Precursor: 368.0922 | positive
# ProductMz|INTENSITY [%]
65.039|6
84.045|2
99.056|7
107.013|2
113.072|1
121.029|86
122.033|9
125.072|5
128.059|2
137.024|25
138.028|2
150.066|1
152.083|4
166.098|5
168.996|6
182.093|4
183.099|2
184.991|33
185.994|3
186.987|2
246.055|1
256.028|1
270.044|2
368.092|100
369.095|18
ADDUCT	[M+H]+
FORMULA	C15H17N3O6S
FRAGMENTS	184.991 C7H5O4S+; 168.996 C7H5O3S+; 121.029 C7H5O2+; 99.056 C4H7N2O+; 65.039 C5H5+
SMILES	CCc1nnc(C2CN(S(=O)(=O)c3ccc4c(c3)OCO4)CCO2)o1
INSTRUMENT	Bruker timsTOF Pro 2
COLLISION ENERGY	stepped 20/40/60 eV
CCS	179.5
